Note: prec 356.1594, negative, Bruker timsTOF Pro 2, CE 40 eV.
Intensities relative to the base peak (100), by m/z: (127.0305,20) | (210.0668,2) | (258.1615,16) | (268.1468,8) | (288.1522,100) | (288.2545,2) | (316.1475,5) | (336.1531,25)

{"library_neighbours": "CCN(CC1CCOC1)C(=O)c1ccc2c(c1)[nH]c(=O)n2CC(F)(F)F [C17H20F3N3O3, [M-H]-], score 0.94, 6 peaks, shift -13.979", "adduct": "[M-H]-", "candidate_formulas": "C17H22F3N3O2 (+0.7 ppm), C13H32N3O2PS2 (-1.9 ppm), C14H32ClN3OS2 (-2.4 ppm), C16H27ClF3NO2 (-4.4 ppm), C13H18F3N9 (+8.3 ppm); 52 CHNOPSFCl formulas within 10 ppm", "formula": "C17H22F3N3O2", "neutral_losses": "FH (hydrogen fluoride) to 336.1531", "rdbe": "7", "groups": "amide, benzene ring, imidazole, trifluoromethyl", "smiles": "CCC(C)CN(CC)C(=O)c1ccc2[nH]c(=O)n(CC(F)(F)F)c2c1", "name": "N-ethyl-N-(2-methylbutyl)-2-oxo-3-(2,2,2-trifluoroethyl)-2,3-dihydro-1H-1,3-benzodiazole-5-carboxamide"}
